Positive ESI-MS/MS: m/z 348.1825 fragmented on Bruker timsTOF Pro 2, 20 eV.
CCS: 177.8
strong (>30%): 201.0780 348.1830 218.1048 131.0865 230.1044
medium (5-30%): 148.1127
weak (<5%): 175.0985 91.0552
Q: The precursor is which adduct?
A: [M+H]+
Q: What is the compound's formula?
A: C20H21N5O
Q: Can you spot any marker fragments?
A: 91.0552 = benzyl/tropylium
Q: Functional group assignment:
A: urea, benzene ring, pyridine, pyrazole
Q: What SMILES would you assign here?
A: O=C(NCC1CC1c1ccccc1)Nc1ccn(Cc2ccncc2)n1
